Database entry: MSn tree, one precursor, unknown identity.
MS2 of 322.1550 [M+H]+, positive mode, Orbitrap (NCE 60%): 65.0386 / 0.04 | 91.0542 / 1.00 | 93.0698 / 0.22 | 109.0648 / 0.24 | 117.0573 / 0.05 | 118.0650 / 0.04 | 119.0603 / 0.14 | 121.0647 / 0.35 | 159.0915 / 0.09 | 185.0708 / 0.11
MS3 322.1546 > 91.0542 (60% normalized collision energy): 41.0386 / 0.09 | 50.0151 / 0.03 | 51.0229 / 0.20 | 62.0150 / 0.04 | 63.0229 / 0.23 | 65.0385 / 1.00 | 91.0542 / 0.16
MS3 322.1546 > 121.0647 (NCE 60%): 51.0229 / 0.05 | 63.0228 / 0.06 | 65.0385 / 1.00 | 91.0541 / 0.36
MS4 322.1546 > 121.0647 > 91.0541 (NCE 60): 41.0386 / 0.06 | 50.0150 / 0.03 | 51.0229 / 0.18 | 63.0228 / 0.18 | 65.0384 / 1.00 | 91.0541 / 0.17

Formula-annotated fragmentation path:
C19H20N3O2+ -(C12H13N3O2)-> C7H7+
C19H20N3O2+ -(C11H11N3O)-> C8H9O+ -(CH2O)-> C7H7+
- What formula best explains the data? C19H19N3O2
- What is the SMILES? c1ccc(OC)c(CNC(=O)c2cc(C)nn2-c2ccccc2)c1
